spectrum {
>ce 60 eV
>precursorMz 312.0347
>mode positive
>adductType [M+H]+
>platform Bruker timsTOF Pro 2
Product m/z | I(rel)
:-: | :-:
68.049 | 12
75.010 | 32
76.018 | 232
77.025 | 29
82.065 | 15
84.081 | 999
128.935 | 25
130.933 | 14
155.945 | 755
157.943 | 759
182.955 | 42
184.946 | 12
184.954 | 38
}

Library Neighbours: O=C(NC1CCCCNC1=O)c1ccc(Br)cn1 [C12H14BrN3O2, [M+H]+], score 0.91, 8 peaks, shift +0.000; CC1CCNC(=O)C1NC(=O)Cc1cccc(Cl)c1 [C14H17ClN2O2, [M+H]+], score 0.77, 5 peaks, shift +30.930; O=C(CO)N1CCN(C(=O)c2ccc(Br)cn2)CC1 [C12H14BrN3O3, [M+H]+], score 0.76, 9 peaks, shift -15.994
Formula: C12H14BrN3O2
Precursor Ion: C12H15BrN3O2+
Fragments: 155.945 C5H3BrN+; 84.081 C5H10N+; 76.018 C5H2N+
Rdbe: 7
Smiles: O=C(NC1CCCCNC1=O)c1ncccc1Br
